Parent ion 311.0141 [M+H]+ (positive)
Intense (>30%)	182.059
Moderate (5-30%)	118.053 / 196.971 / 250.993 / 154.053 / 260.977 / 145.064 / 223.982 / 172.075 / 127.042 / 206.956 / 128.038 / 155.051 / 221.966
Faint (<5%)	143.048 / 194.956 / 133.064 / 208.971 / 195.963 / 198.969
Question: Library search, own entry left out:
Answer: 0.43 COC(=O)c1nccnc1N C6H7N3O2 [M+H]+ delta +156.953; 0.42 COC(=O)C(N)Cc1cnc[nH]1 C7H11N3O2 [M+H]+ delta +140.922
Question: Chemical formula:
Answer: C11H11BrN4O2
Question: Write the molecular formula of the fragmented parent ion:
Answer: C11H12BrN4O2+
Question: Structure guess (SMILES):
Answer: c1(-n2cncn2)ccc(Br)cc1NC(=O)COC
Question: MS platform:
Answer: Bruker timsTOF Pro 2
Question: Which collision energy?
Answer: 40 eV
Question: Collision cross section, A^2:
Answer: 162.7
